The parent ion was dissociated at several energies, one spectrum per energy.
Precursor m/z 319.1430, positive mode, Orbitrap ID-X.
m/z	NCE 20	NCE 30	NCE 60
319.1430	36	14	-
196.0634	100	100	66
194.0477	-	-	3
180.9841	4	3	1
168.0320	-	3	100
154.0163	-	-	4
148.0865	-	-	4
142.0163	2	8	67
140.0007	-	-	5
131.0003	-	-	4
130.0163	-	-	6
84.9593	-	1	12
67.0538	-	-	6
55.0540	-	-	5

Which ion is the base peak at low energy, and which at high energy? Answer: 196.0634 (C9H11ClN3+) and 168.0320 (C7H7ClN3+), respectively.
Q: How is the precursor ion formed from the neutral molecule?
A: [M+H]+
Q: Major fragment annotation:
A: 196.0634 C9H11ClN3+, 168.0320 C7H7ClN3+, 142.0163 C5H5ClN3+
Q: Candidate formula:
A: C15H19ClN6
Q: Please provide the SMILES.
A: Cc1cnc(N(C)C2CCCN(c3ncc(Cl)cn3)C2)nc1
